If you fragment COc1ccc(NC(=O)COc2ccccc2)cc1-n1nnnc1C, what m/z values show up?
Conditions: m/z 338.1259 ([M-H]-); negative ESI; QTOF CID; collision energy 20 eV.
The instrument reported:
strong (>30%): 323.103 [C16H13N5O3-] 338.126 [C17H16N5O3-]
medium (5-30%): 93.035 [C6H5O-] 119.025 172.052 [C9H6N3O-] 188.046 201.055 202.062 205.073 211.088 237.091 252.114 265.097 280.121 [C15H14N5O-] 295.100
weak (<5%): 160.052 [C8H6N3O-]
Collision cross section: 184.8
